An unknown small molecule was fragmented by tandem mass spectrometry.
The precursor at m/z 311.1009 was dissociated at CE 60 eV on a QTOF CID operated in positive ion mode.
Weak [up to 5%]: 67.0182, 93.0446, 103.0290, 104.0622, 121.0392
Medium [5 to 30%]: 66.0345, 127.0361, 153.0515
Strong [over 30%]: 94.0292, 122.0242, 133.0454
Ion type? [M+H]+
Which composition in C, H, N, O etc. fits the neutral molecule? C15H13F3N2O2
Deduced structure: O=C(NCCc1ccc(C(F)(F)F)cc1)c1cccnc1O
